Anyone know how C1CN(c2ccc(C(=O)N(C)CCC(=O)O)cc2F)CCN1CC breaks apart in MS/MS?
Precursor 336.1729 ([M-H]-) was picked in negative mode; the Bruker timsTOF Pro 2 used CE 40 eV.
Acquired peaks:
LARGE (30-100%): 187.124 [C12H15N2-] 207.131 [C12H16FN2-]
MEDIUM (5-30%): 264.152 [C14H19FN3O-]
SMALL (0-5%): 90.035 [C6H4N-] 159.093 [C10H11N2-]
